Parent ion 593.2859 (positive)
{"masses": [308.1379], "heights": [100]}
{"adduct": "[2M+Na]+", "neutral_mass": "285.1477", "formula": "C16H19N3O2", "instrument": "Bruker timsTOF Pro 2", "collision_energy": "20 eV", "ccs": "268.4"}
